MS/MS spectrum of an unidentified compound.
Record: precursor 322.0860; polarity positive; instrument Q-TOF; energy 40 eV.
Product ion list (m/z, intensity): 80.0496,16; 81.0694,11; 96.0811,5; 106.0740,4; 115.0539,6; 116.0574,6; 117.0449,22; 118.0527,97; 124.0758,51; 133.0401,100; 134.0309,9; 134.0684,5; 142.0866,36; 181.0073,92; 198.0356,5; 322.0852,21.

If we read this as [M+H]+, the neutral should be 322.0860 - 1.0073 = 321.0787 Da.
Within 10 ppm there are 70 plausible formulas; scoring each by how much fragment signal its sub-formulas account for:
C13H13FN5O2P -1.1 ppm, 98%
C14H15N3O4S +1.2 ppm, 100%
C11H16FN3O5S -2.3 ppm, 100%
C9H16ClN7O2S +3.9 ppm, 98%
C10H14F2N5O3P -4.7 ppm, 100%
Parsimony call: C14H15N3O4S (+1.2 ppm, RDBE 9) beats C11H16FN3O5S, which covers the fragments equally but needs more heteroatom kinds.
Proposed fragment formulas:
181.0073 C7H5N2O2S+, loss of C7H11NO2
142.0866 C7H12NO2+, loss of C7H4N2O2S
124.0758 C7H10NO+, loss of C7H6N2O3S
118.0527 C7H6N2+, loss of C7H10NO4S
117.0449 C7H5N2+, loss of C7H11NO4S
96.0811 C6H10N+, loss of C8H6N2O4S
81.0694 C6H9+, loss of C8H7N3O4S
80.0496 C5H6N+, loss of C9H10N2O4S
Substructure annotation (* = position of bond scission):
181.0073 *S(=O)(=O)c1c[nH]c2ncccc12
142.0866 *N1C2CCC1C(C(=O)O)C2
124.0758 *C(=O)C1CC2CCC1N2*
118.0527 *c1c[nH]c2ncccc12
So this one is 7-{1H-pyrrolo[2,3-b]pyridine-3-sulfonyl}-7-azabicyclo[2.2.1]heptane-2-carboxylic acid, C14H15N3O4S, with SMILES O=C(O)C1CC2CCC1N2S(=O)(=O)c1c[nH]c2ncccc12.
